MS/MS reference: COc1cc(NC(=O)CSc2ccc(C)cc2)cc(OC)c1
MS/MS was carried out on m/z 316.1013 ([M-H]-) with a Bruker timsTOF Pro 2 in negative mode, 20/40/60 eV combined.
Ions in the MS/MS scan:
123.028 [100] "C7H7S-"
137.044 [44] "C8H9S-"
152.072 [9] "C8H10NO2-"
153.038 [3] "C8H9OS-"
163.023 [24] "C9H7OS-"
183.048 [6]
209.028 [3] "C10H9O3S-"
316.102 [57] "C17H18NO3S-"
CCS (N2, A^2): 183.4
